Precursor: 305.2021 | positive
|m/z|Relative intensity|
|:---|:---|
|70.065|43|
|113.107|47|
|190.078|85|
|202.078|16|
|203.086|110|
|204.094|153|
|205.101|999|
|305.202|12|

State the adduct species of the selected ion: [M+H]+. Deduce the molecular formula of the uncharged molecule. C21H24N2. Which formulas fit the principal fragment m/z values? 205.101 C16H13+; 204.094 C16H12+; 203.086 C16H11+. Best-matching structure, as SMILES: CN1CCN(CC2c3ccccc3C=Cc3ccccc32)CC1. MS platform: Orbitrap ID-X. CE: 45% (normalized).
